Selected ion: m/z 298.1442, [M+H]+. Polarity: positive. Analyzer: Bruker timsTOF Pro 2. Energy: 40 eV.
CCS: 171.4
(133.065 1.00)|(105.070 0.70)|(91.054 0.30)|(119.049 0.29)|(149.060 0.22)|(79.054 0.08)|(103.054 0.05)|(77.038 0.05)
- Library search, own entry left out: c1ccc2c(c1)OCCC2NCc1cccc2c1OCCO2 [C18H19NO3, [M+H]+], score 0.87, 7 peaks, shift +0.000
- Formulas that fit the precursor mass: C10H21ClFN5O2 (+0.5 ppm), C18H19NO3 (+1.4 ppm), C16H21F2NS (+2.2 ppm), C13H20ClN5O (+4.3 ppm), C12H20N5O2P (+4.9 ppm); 27 CHNOPSFCl formulas within 10 ppm
- Empirical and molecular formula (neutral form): C18H19NO3
- Parent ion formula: C18H20NO3+
- Identify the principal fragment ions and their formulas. 149.060 C9H9O2+; 133.065 C9H9O+; 119.049 C8H7O+; 105.070 C8H9+; 103.054 C8H7+; 91.054 C7H7+; 79.054 C6H7+; 77.038 C6H5+
- Structural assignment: Cc1ccc(C(=O)NCCc2ccc3c(c2)OCO3)cc1C
